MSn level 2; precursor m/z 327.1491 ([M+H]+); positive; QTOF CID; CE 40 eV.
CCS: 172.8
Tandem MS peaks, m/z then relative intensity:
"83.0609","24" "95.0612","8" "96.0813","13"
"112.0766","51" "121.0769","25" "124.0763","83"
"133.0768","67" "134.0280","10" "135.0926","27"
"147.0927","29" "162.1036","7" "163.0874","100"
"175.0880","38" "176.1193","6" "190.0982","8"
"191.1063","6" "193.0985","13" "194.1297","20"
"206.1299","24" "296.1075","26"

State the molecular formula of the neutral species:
C14H22N4O3S
Tentative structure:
CN1C(=O)CCC(CNS(=O)(=O)C2CC2)C1c1nccn1C
Give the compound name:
N-{[(2S,3R)-1-methyl-2-(1-methyl-1H-imidazol-2-yl)-6-oxopiperidin-3-yl]methyl}cyclopropanesulfonamide
